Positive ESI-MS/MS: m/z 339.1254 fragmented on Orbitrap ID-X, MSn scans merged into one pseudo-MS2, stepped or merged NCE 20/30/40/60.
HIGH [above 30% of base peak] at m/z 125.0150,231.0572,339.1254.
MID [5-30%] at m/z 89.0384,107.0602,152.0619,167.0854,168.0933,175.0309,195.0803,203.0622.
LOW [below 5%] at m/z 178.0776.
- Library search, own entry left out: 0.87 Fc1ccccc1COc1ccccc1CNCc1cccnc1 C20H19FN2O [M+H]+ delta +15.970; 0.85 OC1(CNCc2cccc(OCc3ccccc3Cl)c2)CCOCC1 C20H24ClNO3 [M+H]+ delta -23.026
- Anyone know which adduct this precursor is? [M+H]+
- what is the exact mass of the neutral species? 338.1186
- Formula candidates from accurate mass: C12H23ClN4O3S (+0.5 ppm), C20H19ClN2O (-1.4 ppm), C12H21Cl2FN6 (-2.2 ppm), C13H16ClFN8 (+3.2 ppm), C8H21F2N4O6P (+4.3 ppm); 34 CHNOPSFCl formulas within 5 ppm
- Composition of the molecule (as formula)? C20H19ClN2O
- Which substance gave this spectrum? N-{3-[(4-chlorobenzyl)oxy]benzyl}-N-(2-pyridinylmethyl)amine
- Enter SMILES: Clc1ccc(COc2cccc(CNCc3ccccn3)c2)cc1
